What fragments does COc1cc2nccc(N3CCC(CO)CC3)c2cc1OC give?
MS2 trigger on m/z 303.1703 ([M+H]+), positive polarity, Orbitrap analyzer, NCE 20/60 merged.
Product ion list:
[114.0912, 3%], [175.0628, 8%], [189.0656, 3%], [190.0495, 2%], [215.0814, 4%], [229.0971, 3%], [257.1282, 4%], [258.1360, 2%], [259.1440, 6%], [287.1390, 25%], [288.1468, 3%], [303.1701, 100%].
